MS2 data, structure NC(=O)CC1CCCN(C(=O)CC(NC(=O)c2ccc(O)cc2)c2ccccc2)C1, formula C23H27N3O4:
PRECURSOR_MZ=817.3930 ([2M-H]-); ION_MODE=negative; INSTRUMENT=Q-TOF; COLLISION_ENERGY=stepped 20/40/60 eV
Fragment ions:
m/e,Intensity,label
136.0412,14,C7H6NO2-
271.1441,2,C16H19N2O2-
408.1928,100,C23H26N3O4-
Ion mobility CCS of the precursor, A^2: 283.9
